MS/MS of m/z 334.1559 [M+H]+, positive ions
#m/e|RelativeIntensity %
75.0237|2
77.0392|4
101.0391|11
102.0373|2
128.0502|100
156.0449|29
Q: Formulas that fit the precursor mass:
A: C13H19N9S (+0.6 ppm), C9H22ClF2N7O2 (-1.6 ppm), C20H19N3O2 (+2.7 ppm), C10H26ClFN5O2P (-3.1 ppm), C13H24FN5S2 (+8.7 ppm); 48 CHNOPSFCl formulas within 10 ppm
Q: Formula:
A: C20H19N3O2
Q: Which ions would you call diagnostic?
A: 77.0392 = phenyl
Q: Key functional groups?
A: amide; phenol; aniline nitrogen; benzene ring; pyridine; piperazine
Q: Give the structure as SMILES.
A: N1(c2ccccc2O)CCN(C(=O)c2cccc3cccnc23)CC1
Q: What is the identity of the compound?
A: 2-[4-(quinoline-8-carbonyl)piperazin-1-yl]phenol
Q: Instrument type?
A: Bruker timsTOF Pro 2
Q: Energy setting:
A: 60 eV
Q: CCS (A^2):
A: 182.8
